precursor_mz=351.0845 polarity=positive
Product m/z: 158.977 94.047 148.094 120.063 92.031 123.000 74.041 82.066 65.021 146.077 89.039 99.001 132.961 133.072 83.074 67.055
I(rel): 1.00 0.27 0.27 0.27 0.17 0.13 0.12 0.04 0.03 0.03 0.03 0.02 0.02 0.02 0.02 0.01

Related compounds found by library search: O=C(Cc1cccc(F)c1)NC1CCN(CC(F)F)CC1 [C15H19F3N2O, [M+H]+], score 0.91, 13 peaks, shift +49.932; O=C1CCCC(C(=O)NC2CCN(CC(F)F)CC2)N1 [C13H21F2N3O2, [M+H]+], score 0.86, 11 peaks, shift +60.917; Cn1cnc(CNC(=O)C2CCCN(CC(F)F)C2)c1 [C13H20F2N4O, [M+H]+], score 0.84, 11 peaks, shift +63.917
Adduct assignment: [M+H]+
What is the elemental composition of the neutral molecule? C15H18Cl2F2N2O
Inferred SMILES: O=C(Cc1ccc(Cl)c(Cl)c1)NC1CCN(CC(F)F)CC1
Which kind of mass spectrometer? Bruker timsTOF Pro 2
Which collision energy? 60 eV
Collision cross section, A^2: 180.1
